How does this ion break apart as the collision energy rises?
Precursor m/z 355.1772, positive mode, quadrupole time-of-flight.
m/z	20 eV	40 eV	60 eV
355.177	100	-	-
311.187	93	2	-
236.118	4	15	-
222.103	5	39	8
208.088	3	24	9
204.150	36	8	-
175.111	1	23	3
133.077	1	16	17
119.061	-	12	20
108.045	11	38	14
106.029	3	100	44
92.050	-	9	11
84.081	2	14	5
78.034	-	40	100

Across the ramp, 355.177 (C19H23N4O3+) is the base peak at the low end and 78.034 (C5H4N+) at the high end.
Ion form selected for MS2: [M+H]+
Molecular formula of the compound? C19H22N4O3
In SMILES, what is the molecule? CCN1CCN(c2ccccc2NC(=O)c2ccc(C(=O)O)nc2)CC1
